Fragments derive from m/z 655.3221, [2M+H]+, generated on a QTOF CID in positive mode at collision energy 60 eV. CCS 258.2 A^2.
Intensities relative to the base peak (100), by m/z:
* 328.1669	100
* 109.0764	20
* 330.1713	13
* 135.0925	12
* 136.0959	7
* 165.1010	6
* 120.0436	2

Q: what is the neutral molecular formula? C18H21N3O3
Report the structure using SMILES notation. Cn1cncc1C1CC(NC(=O)c2ccc3c(c2)COC3)CCO1
